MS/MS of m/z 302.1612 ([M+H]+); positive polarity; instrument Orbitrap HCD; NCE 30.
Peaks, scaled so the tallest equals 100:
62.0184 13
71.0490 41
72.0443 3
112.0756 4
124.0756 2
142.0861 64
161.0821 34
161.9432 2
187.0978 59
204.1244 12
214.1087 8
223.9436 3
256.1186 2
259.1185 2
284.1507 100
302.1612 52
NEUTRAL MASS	301.1539
PRECURSOR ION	C15H20N5O2+
FRAGMENTS	284.1507 C15H18N5O+; 214.1087 C11H12N5+; 204.1244 C10H14N5+; 187.0978 C10H11N4+; 161.0821 C8H9N4+; 142.0861 C7H12NO2+; 112.0756 C6H10NO+; 71.0490 C4H7O+
NEUTRAL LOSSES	H2O (water) to 284.1507
FORMULA	C15H19N5O2
RDBE	9
GROUPS	amide, pyrimidine
SMILES	O=C(NCCNc1cc(-n2cccc2)ncn1)C1CCCO1
